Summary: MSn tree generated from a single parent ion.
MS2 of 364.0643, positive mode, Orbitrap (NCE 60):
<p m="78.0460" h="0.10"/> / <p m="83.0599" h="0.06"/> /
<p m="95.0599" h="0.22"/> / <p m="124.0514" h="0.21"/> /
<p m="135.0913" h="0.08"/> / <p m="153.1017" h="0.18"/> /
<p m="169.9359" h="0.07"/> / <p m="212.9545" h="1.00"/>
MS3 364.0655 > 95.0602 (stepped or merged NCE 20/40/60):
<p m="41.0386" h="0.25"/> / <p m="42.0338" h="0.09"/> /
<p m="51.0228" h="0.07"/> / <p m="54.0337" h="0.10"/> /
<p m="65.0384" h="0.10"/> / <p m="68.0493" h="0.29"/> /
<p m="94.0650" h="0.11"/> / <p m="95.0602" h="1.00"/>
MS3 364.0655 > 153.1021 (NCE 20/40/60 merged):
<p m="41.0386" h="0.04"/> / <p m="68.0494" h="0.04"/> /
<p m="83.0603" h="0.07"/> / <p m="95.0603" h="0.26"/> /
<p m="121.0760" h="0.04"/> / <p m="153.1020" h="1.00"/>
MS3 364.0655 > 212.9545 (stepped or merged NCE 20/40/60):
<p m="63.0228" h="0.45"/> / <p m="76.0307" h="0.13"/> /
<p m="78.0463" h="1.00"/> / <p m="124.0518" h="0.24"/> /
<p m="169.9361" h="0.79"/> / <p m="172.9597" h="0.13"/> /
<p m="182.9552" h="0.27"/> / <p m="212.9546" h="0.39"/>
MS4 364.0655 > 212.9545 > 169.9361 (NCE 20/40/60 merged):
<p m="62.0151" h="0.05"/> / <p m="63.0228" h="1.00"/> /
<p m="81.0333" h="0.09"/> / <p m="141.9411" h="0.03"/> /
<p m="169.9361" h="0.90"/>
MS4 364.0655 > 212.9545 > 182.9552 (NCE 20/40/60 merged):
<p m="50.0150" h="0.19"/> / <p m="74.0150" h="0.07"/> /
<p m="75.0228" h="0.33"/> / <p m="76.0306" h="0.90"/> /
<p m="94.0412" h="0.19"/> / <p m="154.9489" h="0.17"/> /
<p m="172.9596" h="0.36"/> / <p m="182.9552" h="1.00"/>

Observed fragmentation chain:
C16H19BrN3O2+ -(C11H12BrNO2)-> C5H7N2+
C16H19BrN3O2+ -(C8H13N3)-> C8H6BrO2+ -(C2H3O)-> C6H3BrO+
Ion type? [M+H]+
What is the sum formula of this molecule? C16H18BrN3O2
SMILES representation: COc1ccc(Br)c(C(=O)N2CC(Cn3cc(C)cn3)C2)c1
Which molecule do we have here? 1-{[1-(2-bromo-5-methoxybenzoyl)azetidin-3-yl]methyl}-4-methyl-1H-pyrazole
